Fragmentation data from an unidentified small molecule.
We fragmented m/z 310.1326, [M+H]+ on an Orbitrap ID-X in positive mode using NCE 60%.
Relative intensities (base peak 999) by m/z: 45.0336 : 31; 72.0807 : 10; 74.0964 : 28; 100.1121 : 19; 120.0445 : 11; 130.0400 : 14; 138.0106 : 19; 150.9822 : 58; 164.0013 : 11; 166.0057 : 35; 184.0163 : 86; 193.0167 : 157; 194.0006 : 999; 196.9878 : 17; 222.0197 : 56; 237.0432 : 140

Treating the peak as [M+H]+ leaves a neutral of 310.1326 - 1.0073 = 309.1253 Da.
15 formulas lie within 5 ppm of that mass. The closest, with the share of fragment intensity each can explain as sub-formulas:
C8H20ClN9S +0.8 ppm, 15%
C8H19F4N5OS +2.2 ppm, 89%
C12H23NO6S +2.3 ppm, 27%
C15H20ClN3O2 +3.0 ppm, 99%
C14H20N3O3P +3.5 ppm, 96%
Top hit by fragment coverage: C15H20ClN3O2 [+3.0 ppm, RDBE 7]
Assigned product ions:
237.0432 C11H10ClN2O2+, loss of diethylamine (C4H11N)
222.0197 C10H7ClN2O2+, loss of C5H14N
194.0006 C9H5ClNO2+, loss of C6H16N2
193.0167 C9H6ClN2O+, loss of C6H15NO
184.0163 C8H7ClNO2+, loss of C7H14N2
166.0057 C8H5ClNO+, loss of C7H16N2O
150.9822 C7H2ClNO+, loss of C8H19N2O
Final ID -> CCN(CC)CCNC(=O)c1cc(C#N)c(Cl)cc1OC | C15H20ClN3O2
Remember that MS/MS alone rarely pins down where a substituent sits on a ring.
